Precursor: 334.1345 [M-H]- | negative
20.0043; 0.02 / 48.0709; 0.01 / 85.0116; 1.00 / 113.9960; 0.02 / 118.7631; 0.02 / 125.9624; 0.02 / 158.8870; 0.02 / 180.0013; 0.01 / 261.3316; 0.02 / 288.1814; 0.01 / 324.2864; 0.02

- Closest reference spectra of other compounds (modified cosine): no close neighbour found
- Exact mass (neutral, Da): 335.1416
- Possible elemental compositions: C15H21N5O2S (+0.5 ppm), C10H24F2N3O5P (-1.2 ppm), C17H22ClN3O2 (+5.1 ppm), C11H23F2NO8 (+7.8 ppm); 46 CHNOPSFCl formulas within 10 ppm
- Which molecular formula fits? C15H21N5O2S
- Detected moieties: amide; pyrazole
- Putative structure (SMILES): CCc1nnsc1C(=O)NC1CCCOC1c1cnn(CC)c1
- Compound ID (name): 4-ethyl-N-[(2R,3S)-2-(1-ethyl-1H-pyrazol-4-yl)oxan-3-yl]-1,2,3-thiadiazole-5-carboxamide
- Which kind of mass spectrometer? Bruker timsTOF Pro 2
- CE: 40 eV
- CCS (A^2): 187.1
